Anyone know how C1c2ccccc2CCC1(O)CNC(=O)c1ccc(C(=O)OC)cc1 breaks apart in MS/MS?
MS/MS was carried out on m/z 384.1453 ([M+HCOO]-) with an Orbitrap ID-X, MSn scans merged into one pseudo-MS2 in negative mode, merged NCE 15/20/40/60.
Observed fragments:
41.998 (8%) <CNO->
44.998 (16%) <CHO2->
120.022 (32%) <C7H4O2->
121.029 (78%) <C7H5O2->
156.082 (12%) <C11H10N->
184.076 (9%) <C12H10NO->
320.129 (39%) <C20H18NO3->
338.140 (100%) <C20H20NO4->
